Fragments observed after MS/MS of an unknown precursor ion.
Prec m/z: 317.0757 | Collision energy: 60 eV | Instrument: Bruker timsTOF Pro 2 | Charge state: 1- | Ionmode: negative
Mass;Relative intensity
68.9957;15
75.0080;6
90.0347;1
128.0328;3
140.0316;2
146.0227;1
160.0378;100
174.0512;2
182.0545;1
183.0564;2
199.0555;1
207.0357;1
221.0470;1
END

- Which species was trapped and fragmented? [M-H]-
- neutral_monoisotopic_mass: 318.0827
- Which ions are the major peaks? 160.0378 C7H5F3N-; 75.0080 C2H3O3-; 68.9957 CF3-
- Annotate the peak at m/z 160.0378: C7H5F3N-
- what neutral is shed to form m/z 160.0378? C6H7NO4
- Composition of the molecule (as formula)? C13H13F3N2O4
- Putative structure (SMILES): Cc1nc(C(F)(F)F)ccc1C(=O)NC1CCOC1C(=O)O
